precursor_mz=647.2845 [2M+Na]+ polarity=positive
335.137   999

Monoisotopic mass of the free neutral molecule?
312.1474
Q: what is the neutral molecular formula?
C18H20N2O3
Rings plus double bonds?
10
Instrument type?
Bruker timsTOF Pro 2
CE:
stepped 20/40/60 eV
CCS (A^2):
260.6
